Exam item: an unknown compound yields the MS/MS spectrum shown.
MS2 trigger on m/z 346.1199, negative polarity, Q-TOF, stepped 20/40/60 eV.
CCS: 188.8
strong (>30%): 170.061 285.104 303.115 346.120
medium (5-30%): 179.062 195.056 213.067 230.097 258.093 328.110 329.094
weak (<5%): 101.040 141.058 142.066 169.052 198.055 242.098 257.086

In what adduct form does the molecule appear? [M-H]-
What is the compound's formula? C20H17N3O3
SMILES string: NC(=O)C(NC(=O)c1ccc(-c2ccccc2)[nH]c1=O)c1ccccc1
What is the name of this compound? 2-[(2-oxo-6-phenyl-1,2-dihydropyridin-3-yl)formamido]-2-phenylacetamide
